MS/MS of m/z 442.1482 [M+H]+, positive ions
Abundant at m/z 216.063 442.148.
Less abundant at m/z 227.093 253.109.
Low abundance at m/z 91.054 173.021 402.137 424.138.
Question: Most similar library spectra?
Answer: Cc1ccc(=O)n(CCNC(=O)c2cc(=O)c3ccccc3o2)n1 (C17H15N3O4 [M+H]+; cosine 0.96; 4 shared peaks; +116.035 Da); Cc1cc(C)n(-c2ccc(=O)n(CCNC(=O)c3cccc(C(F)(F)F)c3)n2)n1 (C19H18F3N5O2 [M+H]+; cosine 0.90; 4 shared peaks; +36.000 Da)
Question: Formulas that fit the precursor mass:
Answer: C22H18F3N5O2 (-0.8 ppm), C15H30ClF2NO7S (+2.2 ppm), C19H27F4NO2S2 (-2.3 ppm); 114 CHNOPSFCl formulas within 5 ppm
Question: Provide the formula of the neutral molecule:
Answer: C22H18F3N5O2
Question: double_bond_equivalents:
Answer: 15
Question: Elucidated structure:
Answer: O=C(NCCn1ncc2c(=O)n(Cc3ccccc3)cnc21)c1ccccc1C(F)(F)F
Question: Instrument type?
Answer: Orbitrap ID-X
Question: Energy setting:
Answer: 20% (normalized)
